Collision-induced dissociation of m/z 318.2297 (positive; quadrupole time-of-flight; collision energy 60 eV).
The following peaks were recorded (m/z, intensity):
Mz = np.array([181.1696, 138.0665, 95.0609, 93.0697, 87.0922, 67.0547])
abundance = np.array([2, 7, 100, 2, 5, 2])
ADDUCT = [M+H]+
FORMULA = C17H27N5O
FRAGMENTS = 138.0665 C6H8N3O+; 95.0609 C5H7N2+; 87.0922 C4H11N2+
GROUPS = tertiary amine; urea; piperazine; imidazole
SMILES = Cn1ccnc1CNC(=O)N1CCN(C2CC3CCC2C3)CC1
NAME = 4-{bicyclo[2.2.1]heptan-2-yl}-N-[(1-methyl-1H-imidazol-2-yl)methyl]piperazine-1-carboxamide
